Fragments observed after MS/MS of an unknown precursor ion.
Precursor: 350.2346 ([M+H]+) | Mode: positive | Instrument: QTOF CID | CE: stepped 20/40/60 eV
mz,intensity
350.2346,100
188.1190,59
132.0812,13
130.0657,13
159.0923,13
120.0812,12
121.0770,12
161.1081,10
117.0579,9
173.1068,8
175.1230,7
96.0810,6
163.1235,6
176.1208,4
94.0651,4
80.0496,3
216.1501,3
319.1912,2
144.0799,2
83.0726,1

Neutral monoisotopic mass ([M+H]+): 350.2346 - 1.0073 = 349.2273 Da
Exam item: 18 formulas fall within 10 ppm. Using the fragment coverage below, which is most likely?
C18H28FN5O -1.3 ppm, 93%
C21H27N5 +1.9 ppm, 91%
C20H32ClN3 -3.3 ppm, 93%
C18H31N5S -7.7 ppm, 91%
Equal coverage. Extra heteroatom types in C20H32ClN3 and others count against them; C21H27N5 stands (+1.9 ppm, RDBE 11).
How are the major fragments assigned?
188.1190 C11H14N3+, loss of C10H14N2
173.1068 C11H13N2+, loss of C10H15N3
161.1081 C10H13N2+, loss of C11H15N3
159.0923 C10H11N2+, loss of C11H17N3
132.0812 C9H10N+, loss of C12H18N4
130.0657 C9H8N+, loss of C12H20N4
121.0770 C7H9N2+, loss of C14H19N3
120.0812 C8H10N+, loss of C13H18N4
117.0579 C8H7N+, loss of C13H21N4
Formula C21H27N5 - structure CN1CCC(CNc2nc(C3CC3)nc3c2CCC3)C1c1cccnc1.
